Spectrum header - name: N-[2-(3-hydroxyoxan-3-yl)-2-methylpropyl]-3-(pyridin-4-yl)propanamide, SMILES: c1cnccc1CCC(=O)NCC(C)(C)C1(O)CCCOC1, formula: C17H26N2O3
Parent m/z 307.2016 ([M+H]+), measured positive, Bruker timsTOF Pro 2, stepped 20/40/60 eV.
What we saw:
106.0655 | 100 C7H8N+
134.0607 | 29 C8H8NO+
139.1123 | 16 C9H15O+
156.1388 | 13 C9H18NO+
289.1916 | 86 C17H25N2O2+
307.2023 | 73 C17H27N2O3+
